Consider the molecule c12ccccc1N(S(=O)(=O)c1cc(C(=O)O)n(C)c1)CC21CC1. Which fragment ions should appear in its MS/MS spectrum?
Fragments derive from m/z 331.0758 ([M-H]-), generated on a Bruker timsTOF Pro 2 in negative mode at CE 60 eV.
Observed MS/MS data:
Dominant at m/z 63.9629,79.0432.
Intermediate at m/z 78.0357,141.9993,143.0040,144.0817.
Minor at m/z 94.0288,126.0011.
